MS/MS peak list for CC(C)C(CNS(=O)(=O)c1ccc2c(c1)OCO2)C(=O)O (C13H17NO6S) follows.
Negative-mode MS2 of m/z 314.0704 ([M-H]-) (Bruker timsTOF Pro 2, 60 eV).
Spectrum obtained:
(77.9646, 61) NO2S-, (78.0346, 13) C5H4N-, (78.9723, 49) HNO2S-, (79.9799, 41) H2NO2S-, (91.0179, 10) C6H3O-, (92.0259, 8) C6H4O-, (93.0336, 79) C6H5O-, (95.0128, 6) C5H3O2-, (107.0368, 63), (108.0209, 16) C6H4O2-, (108.0445, 28), (121.0294, 20) C7H5O2-, (134.0248, 12), (169.9914, 100) C6H4NO3S-, (172.0063, 79) C6H6NO3S-, (200.0019, 66) C7H6NO4S-
